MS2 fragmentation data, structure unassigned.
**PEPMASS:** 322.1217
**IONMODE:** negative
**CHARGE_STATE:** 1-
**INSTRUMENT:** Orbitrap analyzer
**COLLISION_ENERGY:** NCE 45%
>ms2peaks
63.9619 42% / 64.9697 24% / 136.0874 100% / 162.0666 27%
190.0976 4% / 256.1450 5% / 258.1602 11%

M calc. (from [M-H]-): 322.1217 + 1.0073 = 323.1290 Da
21 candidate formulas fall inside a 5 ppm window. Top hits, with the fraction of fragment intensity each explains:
C9H22N7O2PS -1.1 ppm, 91%
C15H18FN3O4 +2.6 ppm, 62%
C13H20F3N3OS +3.3 ppm, 62%
C11H17N9OS +4.0 ppm, 62%
C15H21N3O3S -4.3 ppm, 100%
best_formula=C15H21N3O3S ppm_error=-4.3 rdbe=7
Assign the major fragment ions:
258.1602 C15H20N3O-, loss of sulfur dioxide (O2S)
256.1450 C15H18N3O-, loss of H2O2S
190.0976 C10H12N3O-, loss of C5H8O2S
162.0666 C8H8N3O-, loss of C7H12O2S
136.0874 C7H10N3-, loss of C8H10O3S
64.9697 HO2S-, loss of C15H19N3O
63.9619 O2S-, loss of C15H20N3O
Explained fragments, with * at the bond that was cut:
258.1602 *CCC1(CC*)CC1C(=O)Nc1n[nH]c(C2CC2)c1C
256.1450 *CCC1(CC*)CC1C(=O)Nc1n[nH]c(C2CC2)c1C
190.0976 *CC(*)C(=O)Nc1n[nH]c(C2CC2)c1C
162.0666 *C(=O)Nc1n[nH]c(C2CC2)c1C
In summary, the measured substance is Cc1c(NC(=O)C2CC23CCS(=O)(=O)CC3)n[nH]c1C1CC1, of composition C15H21N3O3S.
